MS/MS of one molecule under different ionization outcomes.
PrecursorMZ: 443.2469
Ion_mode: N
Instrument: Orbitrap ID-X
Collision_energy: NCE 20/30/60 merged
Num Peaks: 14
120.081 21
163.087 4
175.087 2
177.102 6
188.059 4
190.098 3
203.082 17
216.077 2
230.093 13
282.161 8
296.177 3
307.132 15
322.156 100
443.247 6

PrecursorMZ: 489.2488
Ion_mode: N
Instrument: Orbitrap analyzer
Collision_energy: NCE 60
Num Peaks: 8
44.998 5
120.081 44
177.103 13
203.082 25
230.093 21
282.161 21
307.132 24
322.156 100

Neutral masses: 444.2542 from 443.2469 as [M-H]-; 444.2506 from 489.2488 as [M+HCOO]-.
Question: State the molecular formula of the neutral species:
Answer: C27H32N4O2
Question: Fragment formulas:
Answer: from the [M+HCOO]- precursor, 322.156 C19H20N3O2-; 282.161 C17H20N3O-; 230.093 C12H12N3O2-; 203.082 C11H11N2O2-; 120.081 C8H10N-
Question: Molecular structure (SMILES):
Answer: Cc1ccc(NC(=O)Cn2c(C(C)C)nc3c(c2=O)CN(Cc2ccccc2)CC3)cc1C
